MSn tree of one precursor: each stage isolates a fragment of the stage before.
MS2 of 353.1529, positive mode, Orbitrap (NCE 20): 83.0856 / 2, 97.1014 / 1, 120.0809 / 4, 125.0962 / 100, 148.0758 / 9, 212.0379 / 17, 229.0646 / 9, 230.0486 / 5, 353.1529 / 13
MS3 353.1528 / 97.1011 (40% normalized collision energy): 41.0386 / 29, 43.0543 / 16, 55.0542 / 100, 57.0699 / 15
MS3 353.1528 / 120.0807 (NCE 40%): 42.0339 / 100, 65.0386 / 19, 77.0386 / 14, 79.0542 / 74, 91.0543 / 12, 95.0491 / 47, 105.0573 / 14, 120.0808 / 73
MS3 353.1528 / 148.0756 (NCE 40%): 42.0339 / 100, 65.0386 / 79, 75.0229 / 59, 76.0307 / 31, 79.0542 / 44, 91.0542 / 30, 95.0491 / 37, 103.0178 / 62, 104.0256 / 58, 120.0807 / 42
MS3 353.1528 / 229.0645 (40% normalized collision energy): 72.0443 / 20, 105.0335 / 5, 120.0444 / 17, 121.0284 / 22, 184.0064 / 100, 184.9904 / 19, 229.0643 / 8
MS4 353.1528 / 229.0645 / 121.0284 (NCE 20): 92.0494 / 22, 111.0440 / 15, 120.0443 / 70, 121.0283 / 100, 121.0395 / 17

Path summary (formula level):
C17H25N2O4S+, minus C10H12N2O4S gives C7H13+
C17H25N2O4S+, minus C9H15NO4S gives C8H10N+
C17H25N2O4S+, minus C8H15NO3S gives C9H10NO+
{"adduct": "[M+H]+", "formula": "C17H24N2O4S", "smiles": "CN(C)C(=O)c1ccc(S(=O)(=O)NC(=O)C2C(C)(C)C2(C)C)cc1"}
